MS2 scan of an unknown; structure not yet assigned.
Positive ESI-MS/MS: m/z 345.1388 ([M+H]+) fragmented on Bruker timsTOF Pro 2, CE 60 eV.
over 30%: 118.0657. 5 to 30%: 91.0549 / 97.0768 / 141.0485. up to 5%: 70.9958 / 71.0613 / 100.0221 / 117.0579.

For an [M+H]+ ion, the uncharged species has mass 345.1388 - 1.0073 = 344.1315 Da.
72 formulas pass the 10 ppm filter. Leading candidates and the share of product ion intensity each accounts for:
C10H20N10S2 +0.4 ppm, 100%
C17H20N4O2S +2.4 ppm, 100%
C12H21ClN8S +4.9 ppm, 100%
C10H20N10S2 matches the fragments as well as C17H20N4O2S; still, the formula is C17H20N4O2S (+2.4 ppm, RDBE 10).
Interpretation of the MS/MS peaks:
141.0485 C6H9N2S+, loss of C11H12N2O2
118.0657 C8H8N+, loss of C9H13N3O2S
97.0768 C5H9N2+, loss of C12H12N2O2S
91.0549 C7H7+, loss of C10H14N4O2S; benzyl/tropylium
So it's CC(=O)N1c2ccccc2CC1C(=O)NCc1csc(N(C)C)n1, which fits C17H20N4O2S.
